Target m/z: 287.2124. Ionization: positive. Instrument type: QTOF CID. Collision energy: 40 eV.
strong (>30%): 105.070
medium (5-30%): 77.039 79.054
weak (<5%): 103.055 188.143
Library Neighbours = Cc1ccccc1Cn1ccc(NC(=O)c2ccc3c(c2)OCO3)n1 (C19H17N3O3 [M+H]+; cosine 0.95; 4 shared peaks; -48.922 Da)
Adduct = [M+H]+
Formula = C18H26N2O
Fragments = 105.070 C8H9+; 79.054 C6H7+; 77.039 C6H5+
Diagnostic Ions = 77.039 = phenyl
Smiles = Cc1ccccc1CNC1(C(=O)NCC2CC2)CCCC1
